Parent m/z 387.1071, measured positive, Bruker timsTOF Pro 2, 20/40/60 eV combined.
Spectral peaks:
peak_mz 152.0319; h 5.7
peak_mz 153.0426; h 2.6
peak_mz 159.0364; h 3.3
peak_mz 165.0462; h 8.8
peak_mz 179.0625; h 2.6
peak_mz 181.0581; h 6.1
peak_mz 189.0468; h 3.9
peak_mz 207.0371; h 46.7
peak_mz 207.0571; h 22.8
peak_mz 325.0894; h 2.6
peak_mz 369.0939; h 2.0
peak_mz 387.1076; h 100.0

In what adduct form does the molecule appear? [M+H]+. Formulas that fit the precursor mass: C10H22ClF3N4O4S (-1.1 ppm), C19H13F3N4O2 (+2.0 ppm), C10H20Cl2N8O4 (+3.5 ppm), C22H10N8 (-7.8 ppm), C10H17ClF2N8O4 (-8.1 ppm); 175 CHNOPSFCl formulas within 10 ppm. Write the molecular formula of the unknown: C19H13F3N4O2. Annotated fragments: 207.0571 C10H8FN2O2+; 165.0462 C8H6FN2O+. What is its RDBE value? 14. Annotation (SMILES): O=C1CCc2cc(NC(=O)c3ccn(-c4ccc(F)cc4F)n3)c(F)cc2N1.
